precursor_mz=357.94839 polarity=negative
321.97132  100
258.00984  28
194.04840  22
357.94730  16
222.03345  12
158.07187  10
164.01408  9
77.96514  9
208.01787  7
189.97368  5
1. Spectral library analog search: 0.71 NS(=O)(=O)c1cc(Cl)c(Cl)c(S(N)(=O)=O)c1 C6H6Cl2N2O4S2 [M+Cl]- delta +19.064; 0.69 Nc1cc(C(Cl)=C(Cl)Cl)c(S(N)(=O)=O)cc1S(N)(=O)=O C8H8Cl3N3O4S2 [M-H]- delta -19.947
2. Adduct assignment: [M-H]-
3. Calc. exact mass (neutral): 358.9568
4. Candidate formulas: C16H4ClFNO4P (+1.7 ppm), C9H11Cl2N3O4S2 (-3.2 ppm), C9H2ClF4N3O6 (-3.2 ppm); 48 CHNOPSFCl formulas within 5 ppm
5. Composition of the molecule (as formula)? C9H11Cl2N3O4S2
6. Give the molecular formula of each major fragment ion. 321.97132 C9H9ClN3O4S2-, 258.00984 C9H9ClN3O2S-, 222.03345 C9H8N3O2S-, 208.01787 C8H6N3O2S-, 189.97368 C6H5ClNO2S-, 77.96514 NO2S-
7. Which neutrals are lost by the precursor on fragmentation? ClH (hydrogen chloride) to 321.97132
8. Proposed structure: CN1C(CCl)Nc2cc(Cl)c(S(N)(=O)=O)cc2S1(=O)=O
9. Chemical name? methyclothiazide
10. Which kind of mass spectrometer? Orbitrap ID-X
11. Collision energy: NCE 20/30/60 merged
